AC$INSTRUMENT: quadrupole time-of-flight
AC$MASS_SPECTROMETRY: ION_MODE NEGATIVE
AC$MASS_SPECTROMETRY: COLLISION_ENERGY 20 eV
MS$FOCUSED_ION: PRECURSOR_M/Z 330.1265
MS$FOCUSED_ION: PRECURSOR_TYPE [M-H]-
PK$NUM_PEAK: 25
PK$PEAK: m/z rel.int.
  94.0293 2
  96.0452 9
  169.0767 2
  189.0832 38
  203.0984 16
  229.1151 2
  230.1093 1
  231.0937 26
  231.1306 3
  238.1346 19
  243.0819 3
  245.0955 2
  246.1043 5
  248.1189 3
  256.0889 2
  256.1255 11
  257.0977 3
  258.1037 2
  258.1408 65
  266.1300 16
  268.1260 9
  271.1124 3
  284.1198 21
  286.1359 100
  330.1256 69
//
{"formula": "C17H18FN3O3", "fragments": "286.1359 C16H17FN3O-; 258.1408 C15H17FN3-; 189.0832 C11H10FN2-", "smiles": "c1(-n2nc(C)cc2C)ccc(C(=O)N(CC(=O)O)C2CC2)cc1F"}
